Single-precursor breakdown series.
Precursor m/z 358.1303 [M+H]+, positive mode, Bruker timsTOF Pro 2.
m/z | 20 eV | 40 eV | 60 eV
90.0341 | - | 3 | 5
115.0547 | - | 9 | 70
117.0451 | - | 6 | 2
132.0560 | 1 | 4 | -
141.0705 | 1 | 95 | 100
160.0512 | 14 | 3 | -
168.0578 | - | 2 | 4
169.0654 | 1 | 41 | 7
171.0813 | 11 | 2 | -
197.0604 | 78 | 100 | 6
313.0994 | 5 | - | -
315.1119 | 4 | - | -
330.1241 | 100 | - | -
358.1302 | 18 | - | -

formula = C20H15N5O2
smiles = O=C(Nc1cccc(-c2nnn[nH]2)c1)c1cccc(Oc2ccccc2)c1
name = 3-phenoxy-N-[3-(1H-1,2,3,4-tetrazol-5-yl)phenyl]benzamide
